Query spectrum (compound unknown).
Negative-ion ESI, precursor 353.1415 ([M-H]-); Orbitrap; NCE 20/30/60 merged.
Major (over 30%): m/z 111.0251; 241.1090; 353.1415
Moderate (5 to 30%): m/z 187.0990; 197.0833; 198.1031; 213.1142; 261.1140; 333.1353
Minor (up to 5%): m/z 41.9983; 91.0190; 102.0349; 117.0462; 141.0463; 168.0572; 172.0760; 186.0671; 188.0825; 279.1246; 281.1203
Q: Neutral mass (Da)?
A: 354.1492
Q: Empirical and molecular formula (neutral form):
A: C19H19FN4O2
Q: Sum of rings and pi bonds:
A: 12
Q: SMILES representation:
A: O=C(Nc1ccccc1-c1n[nH]c(CC)n1)C(C)Oc1ccccc1F
